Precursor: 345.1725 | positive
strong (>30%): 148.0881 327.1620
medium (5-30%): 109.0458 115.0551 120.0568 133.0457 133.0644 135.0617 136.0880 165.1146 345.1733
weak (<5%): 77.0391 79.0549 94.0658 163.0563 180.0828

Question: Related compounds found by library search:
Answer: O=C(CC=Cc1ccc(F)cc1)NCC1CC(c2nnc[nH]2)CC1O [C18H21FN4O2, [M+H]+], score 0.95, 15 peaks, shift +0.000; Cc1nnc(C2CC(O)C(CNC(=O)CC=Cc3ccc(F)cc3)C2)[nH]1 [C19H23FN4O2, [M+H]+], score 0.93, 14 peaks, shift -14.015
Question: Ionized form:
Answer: [M+H]+
Question: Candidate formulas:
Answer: C18H21FN4O2 (+1.1 ppm), C13H22ClFN8 (+3.6 ppm), C17H25FO6 (+5.0 ppm), C14H27ClF2N2O3 (-7.6 ppm); 52 CHNOPSFCl formulas within 10 ppm
Question: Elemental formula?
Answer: C18H21FN4O2
Question: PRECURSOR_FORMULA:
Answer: C18H22FN4O2+
Question: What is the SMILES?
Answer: O=C(CC=Cc1ccccc1F)NCC1CC(c2nnc[nH]2)CC1O
Question: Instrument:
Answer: Bruker timsTOF Pro 2
Question: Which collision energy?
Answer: stepped 20/40/60 eV
Question: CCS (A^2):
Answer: 185.7
